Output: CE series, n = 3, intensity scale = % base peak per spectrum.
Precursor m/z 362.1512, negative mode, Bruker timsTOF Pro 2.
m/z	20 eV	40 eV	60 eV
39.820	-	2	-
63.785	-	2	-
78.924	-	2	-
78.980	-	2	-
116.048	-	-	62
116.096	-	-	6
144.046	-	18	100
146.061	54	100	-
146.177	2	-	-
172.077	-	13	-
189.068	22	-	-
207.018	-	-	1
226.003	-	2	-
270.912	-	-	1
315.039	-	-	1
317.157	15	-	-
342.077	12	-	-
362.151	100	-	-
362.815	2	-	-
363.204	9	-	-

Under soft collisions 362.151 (C21H20N3O3-) leads; under hard collisions 144.046 (C9H6NO-) leads.
adduct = [M-H]-
fragments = 317.157 C20H19N3O-, 189.068 C10H9N2O2-, 172.077 C11H10NO-, 146.061 C9H8NO-, 144.046 C9H6NO-
formula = C21H21N3O3
smiles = CC(NC(=O)C1CC(=O)Nc2ccccc21)c1ccc2c(c1)CCC(=O)N2
name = 2-oxo-N-[1-(2-oxo-1,2,3,4-tetrahydroquinolin-6-yl)ethyl]-1,2,3,4-tetrahydroquinoline-4-carboxamide
